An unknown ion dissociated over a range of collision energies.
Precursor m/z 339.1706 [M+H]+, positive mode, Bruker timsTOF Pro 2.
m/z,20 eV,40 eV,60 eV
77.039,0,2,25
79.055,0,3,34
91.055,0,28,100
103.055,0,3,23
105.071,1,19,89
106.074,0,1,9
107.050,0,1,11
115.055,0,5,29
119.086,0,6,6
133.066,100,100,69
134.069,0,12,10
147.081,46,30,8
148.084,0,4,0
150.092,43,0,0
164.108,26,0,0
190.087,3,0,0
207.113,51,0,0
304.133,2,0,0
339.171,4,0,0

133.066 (C9H9O+) is most intense at low collision energy but is overtaken by 91.055 (C7H7+) at high collision energy.
Question: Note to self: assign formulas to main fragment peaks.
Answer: 207.113 C11H15N2O2+, 164.108 C10H14NO+, 150.092 C9H12NO+, 147.081 C10H11O+, 133.066 C9H9O+, 115.055 C9H7+, 107.050 C7H7O+, 105.071 C8H9+
Question: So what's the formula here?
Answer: C20H22N2O3
Question: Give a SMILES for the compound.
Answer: CC(NC(=O)NC1c2ccccc2CC1O)C1COc2ccccc21
